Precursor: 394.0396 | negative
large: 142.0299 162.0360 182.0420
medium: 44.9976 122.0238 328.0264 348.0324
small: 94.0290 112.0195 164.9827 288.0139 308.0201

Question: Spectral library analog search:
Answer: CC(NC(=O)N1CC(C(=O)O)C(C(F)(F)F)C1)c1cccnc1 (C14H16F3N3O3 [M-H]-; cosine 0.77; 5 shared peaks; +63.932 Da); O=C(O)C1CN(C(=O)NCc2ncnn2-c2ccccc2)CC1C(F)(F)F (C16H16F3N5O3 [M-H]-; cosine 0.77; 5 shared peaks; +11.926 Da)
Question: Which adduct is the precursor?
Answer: [M+HCOO]-
Question: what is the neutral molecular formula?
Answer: C14H14F3NO2S2
Question: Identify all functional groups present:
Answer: amide, alcohol, thiophene, trifluoromethyl
Question: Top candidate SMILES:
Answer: O=C(CCC(F)(F)F)NCC(O)c1ccc(-c2ccsc2)s1
Question: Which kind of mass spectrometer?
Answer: Orbitrap ID-X
Question: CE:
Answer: NCE 20%
